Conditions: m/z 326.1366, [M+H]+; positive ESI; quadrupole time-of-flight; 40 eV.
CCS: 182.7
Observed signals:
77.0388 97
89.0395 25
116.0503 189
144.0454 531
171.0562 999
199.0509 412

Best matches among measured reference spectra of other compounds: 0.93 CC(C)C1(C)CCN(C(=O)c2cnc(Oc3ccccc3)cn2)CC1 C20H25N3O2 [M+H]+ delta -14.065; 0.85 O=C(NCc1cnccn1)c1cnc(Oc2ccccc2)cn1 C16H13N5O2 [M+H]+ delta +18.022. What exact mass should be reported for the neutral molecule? 325.1287. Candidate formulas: C15H15N7O2 (+1.8 ppm), C11H20F5NO4 (-5.9 ppm), C14H22F3NO2S (-9.3 ppm); 48 CHNOPSFCl formulas within 10 ppm. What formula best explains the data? C15H15N7O2. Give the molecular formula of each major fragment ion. 199.0509 C11H7N2O2+, 171.0562 C10H7N2O+, 77.0388 C6H5+. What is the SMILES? C(C)(NC(=O)c1cnc(Oc2ccccc2)cn1)c1nnnn1C.
